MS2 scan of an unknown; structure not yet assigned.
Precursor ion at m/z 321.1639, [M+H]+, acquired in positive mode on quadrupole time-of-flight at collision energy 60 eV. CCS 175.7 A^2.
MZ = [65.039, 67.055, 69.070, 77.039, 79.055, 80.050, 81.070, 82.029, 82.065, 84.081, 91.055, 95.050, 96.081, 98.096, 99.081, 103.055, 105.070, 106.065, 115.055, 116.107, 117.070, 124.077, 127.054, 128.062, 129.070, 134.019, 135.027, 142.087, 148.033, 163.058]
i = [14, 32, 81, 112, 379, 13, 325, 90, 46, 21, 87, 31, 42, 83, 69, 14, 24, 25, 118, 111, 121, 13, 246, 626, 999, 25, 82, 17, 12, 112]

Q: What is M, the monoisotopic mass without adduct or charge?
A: 320.1558
Q: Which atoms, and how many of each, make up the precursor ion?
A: C17H25N2O2S+
Q: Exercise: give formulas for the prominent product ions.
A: 129.070 C10H9+, 128.062 C10H8+, 127.054 C10H7+, 81.070 C6H9+, 79.055 C6H7+
Q: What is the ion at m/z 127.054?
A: C10H7+
Q: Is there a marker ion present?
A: 91.055 = benzyl/tropylium; 77.039 = phenyl
Q: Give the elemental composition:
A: C17H24N2O2S
Q: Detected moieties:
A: alcohol; urea; thioether; benzene ring; piperidine
Q: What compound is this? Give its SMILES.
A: O=C(NCC1SCCc2ccccc21)N1CCC(CO)CC1
